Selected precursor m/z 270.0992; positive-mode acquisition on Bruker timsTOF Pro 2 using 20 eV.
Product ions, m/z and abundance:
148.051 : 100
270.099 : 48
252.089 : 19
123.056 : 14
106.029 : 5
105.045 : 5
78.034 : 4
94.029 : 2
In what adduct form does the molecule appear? [M+H]+. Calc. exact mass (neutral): 269.0913. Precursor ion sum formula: C13H12N5O2+. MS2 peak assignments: 252.089 C13H10N5O+; 148.051 C7H6N3O+; 123.056 C6H7N2O+; 106.029 C6H4NO+; 105.045 C6H5N2+. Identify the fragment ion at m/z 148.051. C7H6N3O+. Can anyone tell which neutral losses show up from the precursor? H2O (water) to 252.089. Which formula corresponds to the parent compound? C13H11N5O2. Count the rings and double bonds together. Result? 11. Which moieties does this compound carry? amide, pyridine, furan. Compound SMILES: O=C(NCc1nc(-c2ccco2)n[nH]1)c1ccccn1. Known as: N-{[3-(furan-2-yl)-1H-1,2,4-triazol-5-yl]methyl}pyridine-2-carboxamide.
